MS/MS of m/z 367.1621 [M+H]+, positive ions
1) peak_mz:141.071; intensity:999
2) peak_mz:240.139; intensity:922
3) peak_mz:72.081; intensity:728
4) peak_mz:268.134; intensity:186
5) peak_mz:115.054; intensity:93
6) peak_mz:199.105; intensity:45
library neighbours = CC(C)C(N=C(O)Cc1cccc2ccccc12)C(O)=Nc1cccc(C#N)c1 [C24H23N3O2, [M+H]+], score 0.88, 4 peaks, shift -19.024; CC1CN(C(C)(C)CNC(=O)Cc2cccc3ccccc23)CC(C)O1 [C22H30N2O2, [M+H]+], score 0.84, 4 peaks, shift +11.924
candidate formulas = C19H21F3N2O2 (-1.9 ppm), C12H18F4N8O (+2.3 ppm), C16H22N4O6 (+2.4 ppm), C18H27N2O2PS (+4.7 ppm); 80 CHNOPSFCl formulas within 10 ppm
formula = C19H21F3N2O2
fragments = 268.134 C17H18NO2+, 199.105 C7H14F3N2O+, 72.081 C4H10N+
smiles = CC(C)C(NC(=O)Cc1cccc2ccccc12)C(=O)NCC(F)(F)F
instrument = Bruker timsTOF Pro 2
collision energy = 20/40/60 eV combined
ccs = 180.1
